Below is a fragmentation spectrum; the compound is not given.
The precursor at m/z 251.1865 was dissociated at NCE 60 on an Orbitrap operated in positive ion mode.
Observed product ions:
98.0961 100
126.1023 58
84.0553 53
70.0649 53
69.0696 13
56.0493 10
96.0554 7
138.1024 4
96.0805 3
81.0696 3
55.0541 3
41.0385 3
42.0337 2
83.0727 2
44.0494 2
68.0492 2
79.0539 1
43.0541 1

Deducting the [M+H]+ adduct from the precursor gives 251.1865 - 1.0073 = 250.1792 Da.
Mass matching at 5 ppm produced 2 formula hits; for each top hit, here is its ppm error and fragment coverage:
C13H22N4O -0.6 ppm, 100%
C12H26O5 +4.8 ppm, 0%
m/z 98.0961 fits C13H22N4O (as C6H12N+) and rules out C12H26O5.
Scoring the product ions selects C13H22N4O (mass error -0.6 ppm, RDBE 5).
Working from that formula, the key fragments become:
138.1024 C7H12N3+, loss of C6H11NO
126.1023 C6H12N3+, loss of C7H11NO
98.0961 C6H12N+, loss of C7H11N3O
84.0553 C3H6N3+, loss of C10H17NO
70.0649 C4H8N+, loss of C9H15N3O
69.0696 C5H9+, loss of C8H14N4O
56.0493 C3H6N+, loss of C10H17N3O
Structure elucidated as C(=O)(Nc1cc(C(C)C)[nH]n1)C1(C)CCCNC1; its formula is C13H22N4O.
